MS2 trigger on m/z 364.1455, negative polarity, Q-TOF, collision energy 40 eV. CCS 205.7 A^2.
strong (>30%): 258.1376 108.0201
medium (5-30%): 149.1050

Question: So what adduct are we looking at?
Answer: [M-H]-
Question: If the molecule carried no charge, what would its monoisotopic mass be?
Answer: 365.1522
Question: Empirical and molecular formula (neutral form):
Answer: C16H23N5O3S
Question: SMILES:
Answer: CS(=O)(=O)CCn1ccc(NC(=O)c2cc(C3CCCCC3)n[nH]2)n1
